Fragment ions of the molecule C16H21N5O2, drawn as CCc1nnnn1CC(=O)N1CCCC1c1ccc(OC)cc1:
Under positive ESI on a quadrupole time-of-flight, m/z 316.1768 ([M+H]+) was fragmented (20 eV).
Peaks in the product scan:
| m/z | rel. int. | ion |
|---|---|---|
| 70.0653 | 181 | C4H8N+ |
| 121.0648 | 77 | C8H9O+ |
| 136.0760 | 91 | C8H10NO+ |
| 161.0963 | 561 | C11H13O+ |
| 204.1019 | 94 | C12H14NO2+ |
| 218.1180 | 385 | C13H16NO2+ |
| 273.1603 | 278 |  |
| 316.1774 | 999 | C16H22N5O2+ |
